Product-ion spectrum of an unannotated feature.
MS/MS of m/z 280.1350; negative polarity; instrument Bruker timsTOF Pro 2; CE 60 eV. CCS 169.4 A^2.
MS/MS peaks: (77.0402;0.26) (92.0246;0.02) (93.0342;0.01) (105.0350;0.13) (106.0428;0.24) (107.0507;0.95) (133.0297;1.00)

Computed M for [M-H]-: 280.1350 + 1.0073 = 281.1423
Tolerance 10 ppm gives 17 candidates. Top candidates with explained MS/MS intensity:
C15H20FNO3 -1.6 ppm, 99%
C18H19NO2 +2.5 ppm, 99%
C15H23NO2S -9.5 ppm, 99%
Tie-break: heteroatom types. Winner C18H19NO2 (+2.5 ppm, RDBE 10); runner-up C15H20FNO3 needs more element kinds.
The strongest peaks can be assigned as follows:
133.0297 C8H5O2-, loss of C10H13N
107.0507 C7H7O-, loss of C11H11NO
106.0428 C7H6O-, loss of C11H12NO
105.0350 C7H5O-, loss of C11H13NO
77.0402 C6H5-, loss of C12H13NO2
Suggested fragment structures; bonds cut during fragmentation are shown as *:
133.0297 *C(=O)Cc1ccccc1O
107.0507 *Cc1ccccc1O
106.0428 *Cc1ccccc1O
105.0350 *Cc1ccccc1O
Identified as 2-(2-hydroxyphenyl)-N-(5,6,7,8-tetrahydronaphthalen-1-yl)acetamide (C18H19NO2); SMILES: O=C(Cc1ccccc1O)Nc1cccc2c1CCCC2
